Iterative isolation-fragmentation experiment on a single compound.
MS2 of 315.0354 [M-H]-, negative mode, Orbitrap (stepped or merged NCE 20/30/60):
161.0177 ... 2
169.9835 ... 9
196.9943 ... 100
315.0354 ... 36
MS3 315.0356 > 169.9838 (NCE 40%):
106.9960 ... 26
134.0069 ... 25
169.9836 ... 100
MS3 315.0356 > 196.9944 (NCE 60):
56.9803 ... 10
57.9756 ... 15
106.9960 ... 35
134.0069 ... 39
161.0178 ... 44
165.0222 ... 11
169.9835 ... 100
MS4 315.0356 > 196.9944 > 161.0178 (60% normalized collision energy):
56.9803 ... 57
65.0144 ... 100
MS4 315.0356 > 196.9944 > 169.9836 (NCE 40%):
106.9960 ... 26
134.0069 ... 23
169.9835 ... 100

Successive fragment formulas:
C16H12ClN2OS- -(C9H7NO)-> C7H5ClNS-
C16H12ClN2OS- -(C8H6O)-> C8H6ClN2S- -(ClH)-> C8H5N2S-
C16H12ClN2OS- -(C8H6O)-> C8H6ClN2S- -(CHN)-> C7H5ClNS-
- Determine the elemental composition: C16H13ClN2OS
- Structure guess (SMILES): Cc1cc2sc(NC(=O)Cc3ccccc3)nc2cc1Cl
